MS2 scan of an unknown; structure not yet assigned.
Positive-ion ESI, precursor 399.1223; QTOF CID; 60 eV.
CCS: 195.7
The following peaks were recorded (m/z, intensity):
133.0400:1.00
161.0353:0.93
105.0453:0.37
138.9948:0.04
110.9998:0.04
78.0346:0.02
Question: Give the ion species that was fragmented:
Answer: [M+H]+
Question: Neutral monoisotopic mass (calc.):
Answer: 398.1146
Question: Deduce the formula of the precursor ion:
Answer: C20H20ClN4O3+
Question: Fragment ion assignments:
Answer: 161.0353 C8H5N2O2+, 138.9948 C7H4ClO+, 133.0400 C7H5N2O+, 110.9998 C6H4Cl+, 105.0453 C6H5N2+
Question: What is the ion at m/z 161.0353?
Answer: C8H5N2O2+
Question: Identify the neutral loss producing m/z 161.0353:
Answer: C12H15ClN2O
Question: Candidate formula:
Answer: C20H19ClN4O3
Question: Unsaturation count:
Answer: 13
Question: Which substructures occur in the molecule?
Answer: amide, benzene ring, imidazole, aryl chloride
Question: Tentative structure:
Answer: O=C(c1ccc(Cl)cc1)N1CCCN(C(=O)c2ccc3[nH]c(=O)[nH]c3c2)CC1
